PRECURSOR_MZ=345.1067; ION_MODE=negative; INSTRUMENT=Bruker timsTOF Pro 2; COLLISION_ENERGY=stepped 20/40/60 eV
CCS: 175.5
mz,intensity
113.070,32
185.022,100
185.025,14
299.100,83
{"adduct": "[M+HCOO]-", "neutral_mass": "300.1086", "formula": "C14H15F3N2O2", "rdbe": "7", "smiles": "NC(=O)C1CCN(C(=O)Cc2cccc(C(F)(F)F)c2)C1"}
